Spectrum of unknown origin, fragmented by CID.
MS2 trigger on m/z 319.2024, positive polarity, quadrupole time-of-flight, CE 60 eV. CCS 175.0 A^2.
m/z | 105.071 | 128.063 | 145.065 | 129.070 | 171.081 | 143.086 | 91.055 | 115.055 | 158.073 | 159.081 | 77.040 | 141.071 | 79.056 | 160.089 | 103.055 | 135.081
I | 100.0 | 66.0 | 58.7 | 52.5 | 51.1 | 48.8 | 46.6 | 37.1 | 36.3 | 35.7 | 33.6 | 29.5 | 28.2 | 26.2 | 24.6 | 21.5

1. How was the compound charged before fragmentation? [M+H]+
2. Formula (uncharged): C18H26N2O3
3. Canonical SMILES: COc1ccc(C)cc1C1(CNC(=O)N2CCC2)CCOCC1
